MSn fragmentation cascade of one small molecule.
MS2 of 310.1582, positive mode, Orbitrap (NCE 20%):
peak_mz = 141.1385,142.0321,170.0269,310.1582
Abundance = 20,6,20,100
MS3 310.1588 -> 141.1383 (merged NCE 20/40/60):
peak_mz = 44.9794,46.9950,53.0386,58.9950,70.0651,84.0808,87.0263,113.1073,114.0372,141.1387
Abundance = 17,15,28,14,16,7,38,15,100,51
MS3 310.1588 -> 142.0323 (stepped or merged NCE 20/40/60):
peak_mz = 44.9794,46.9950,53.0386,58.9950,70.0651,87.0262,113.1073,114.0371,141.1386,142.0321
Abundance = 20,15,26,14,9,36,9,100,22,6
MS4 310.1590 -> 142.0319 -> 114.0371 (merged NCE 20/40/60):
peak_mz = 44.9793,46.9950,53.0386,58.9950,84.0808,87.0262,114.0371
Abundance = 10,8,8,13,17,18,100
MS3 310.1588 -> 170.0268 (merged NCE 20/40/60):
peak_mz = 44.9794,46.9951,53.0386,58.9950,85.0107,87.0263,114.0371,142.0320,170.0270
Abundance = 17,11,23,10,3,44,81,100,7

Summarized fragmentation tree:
C15H24N3O2S+ -(C7H7NO2S)-> C8H17N2+
C15H24N3O2S+ -(C9H16N2O)-> C6H8NOS+ -(CO)-> C5H8NS+
C15H24N3O2S+ -(C8H16N2)-> C7H8NO2S+
Anyone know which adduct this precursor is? [M+H]+. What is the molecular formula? C15H23N3O2S. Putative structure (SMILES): Cc1sc(=O)n(CC(=O)N2CCC(N3CCCC3)C2)c1C.
